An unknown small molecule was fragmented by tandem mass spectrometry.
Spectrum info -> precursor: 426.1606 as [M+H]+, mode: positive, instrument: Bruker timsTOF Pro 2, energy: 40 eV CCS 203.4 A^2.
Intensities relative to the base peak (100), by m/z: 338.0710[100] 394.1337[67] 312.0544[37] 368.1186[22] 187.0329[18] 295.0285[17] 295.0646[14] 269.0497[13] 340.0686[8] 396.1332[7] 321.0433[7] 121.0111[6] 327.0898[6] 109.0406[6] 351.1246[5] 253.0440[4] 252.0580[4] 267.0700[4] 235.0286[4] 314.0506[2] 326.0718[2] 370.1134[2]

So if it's [M+H]+, the molecule itself is 426.1606 - 1.0073 = 425.1533 Da.
At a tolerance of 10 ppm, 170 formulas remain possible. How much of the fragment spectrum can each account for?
C12H24ClN9O6 -1.1 ppm, 89%
C22H29Cl2NO3 +2.1 ppm, 88%
C21H23N5O3S +2.7 ppm, 94%
C21H23N5O3S is favoured by the fragmentation data (+2.7 ppm; RDBE 13).
Peak-by-peak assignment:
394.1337 C20H20N5O2S+, loss of methanol (CH4O)
368.1186 C18H18N5O2S+, loss of C3H6O
338.0710 C16H12N5O2S+, loss of C5H12O
321.0433 C16H9N4O2S+, loss of C5H15NO
312.0544 C14H10N5O2S+, loss of C7H14O
295.0285 C14H7N4O2S+, loss of C7H17NO
All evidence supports C21H23N5O3S with the connectivity CCCCn1c(=O)[nH]c(=O)c2c1nc(-c1csc(-c3ccccc3)n1)n2CCOC.
